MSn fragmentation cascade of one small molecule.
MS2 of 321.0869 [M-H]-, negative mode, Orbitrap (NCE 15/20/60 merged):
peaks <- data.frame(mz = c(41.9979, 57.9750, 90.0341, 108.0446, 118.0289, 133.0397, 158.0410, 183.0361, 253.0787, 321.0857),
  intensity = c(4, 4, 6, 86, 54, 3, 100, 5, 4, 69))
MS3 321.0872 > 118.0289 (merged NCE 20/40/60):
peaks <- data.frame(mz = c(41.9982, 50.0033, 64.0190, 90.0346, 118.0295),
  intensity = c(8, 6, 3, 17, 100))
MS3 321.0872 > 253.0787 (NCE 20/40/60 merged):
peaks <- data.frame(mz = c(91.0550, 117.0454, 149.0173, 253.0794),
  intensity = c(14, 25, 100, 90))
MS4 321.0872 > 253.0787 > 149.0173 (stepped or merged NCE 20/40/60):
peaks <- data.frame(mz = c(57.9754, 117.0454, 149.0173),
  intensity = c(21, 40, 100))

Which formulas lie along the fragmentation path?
C16H15F2N2OS- -(C9H11F2NS)-> C7H4NO-
Formula: C16H16F2N2OS
Class: Benzene and substituted derivatives / N-phenylthioureas
Smiles: FC(F)Oc1ccccc1NC(=S)NCCc1ccccc1
Name: 1-(2-Difluoromethoxy-phenyl)-3-phenethyl-thiourea
